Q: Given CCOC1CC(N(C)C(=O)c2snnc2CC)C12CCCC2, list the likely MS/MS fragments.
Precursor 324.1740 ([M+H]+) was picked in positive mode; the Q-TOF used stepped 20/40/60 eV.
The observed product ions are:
strong (>30%): 79.0549 [C6H7+] 107.0859 [C8H11+] 113.0060 116.0709 138.1283 [C9H16N+] 182.1182 [C10H16NO2+] 210.1495 [C12H20NO2+]
medium (5-30%): 77.0393 [C6H5+] 81.0706 [C6H9+] 84.9749 88.0399 91.0546 [C7H7+] 95.0860 [C7H11+] 125.0967 [C8H13O+] 136.1125 [C9H14N+] 153.1281 [C10H17O+] 156.0481 164.1077 [C10H14NO+] 166.1597 [C11H20N+] 324.1744 [C16H26N3O2S+]
Collision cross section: 174.6
